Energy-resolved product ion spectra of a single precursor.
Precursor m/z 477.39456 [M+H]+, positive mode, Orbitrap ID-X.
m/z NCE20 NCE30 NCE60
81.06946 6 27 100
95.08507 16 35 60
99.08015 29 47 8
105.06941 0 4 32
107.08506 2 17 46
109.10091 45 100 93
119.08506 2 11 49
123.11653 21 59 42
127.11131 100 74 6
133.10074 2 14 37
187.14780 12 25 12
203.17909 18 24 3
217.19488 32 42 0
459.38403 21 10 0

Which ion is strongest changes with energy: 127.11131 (C8H15O+) at the low end, 81.06946 (C6H9+) at the high end.
1. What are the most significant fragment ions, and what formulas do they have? 459.38403 C30H51O3+, 217.19488 C16H25+, 203.17909 C15H23+, 187.14780 C14H19+, 133.10074 C10H13+, 127.11131 C8H15O+, 123.11653 C9H15+, 119.08506 C9H11+
2. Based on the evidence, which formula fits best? C30H52O4
3. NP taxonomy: Terpenoids / Triterpenoids / Dammarane and Protostane triterpenoids
4. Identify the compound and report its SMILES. CC1(C)CCCC(C)(C2CCC3(C)C2C(O)CC2C4(C)CCC(O)C(C)(C)C4C(O)CC23C)O1
5. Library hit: Panaxatriol
6. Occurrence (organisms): Panax ginseng
